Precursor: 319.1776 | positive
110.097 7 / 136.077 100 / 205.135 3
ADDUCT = [M+H]+
NEUTRAL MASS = 318.1692
CANDIDATE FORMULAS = C11H25F3N4OS (+0.6 ppm), C16H22N4O3 (+3.6 ppm), C13H24ClFN6 (-10.0 ppm); 25 CHNOPSFCl formulas within 10 ppm
FORMULA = C16H22N4O3
SMILES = Cc1cc(C(=O)NC2COCC2Oc2cnn(C)c2)c(C)n1C
INSTRUMENT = Bruker timsTOF Pro 2
COLLISION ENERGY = 40 eV
CCS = 172.9
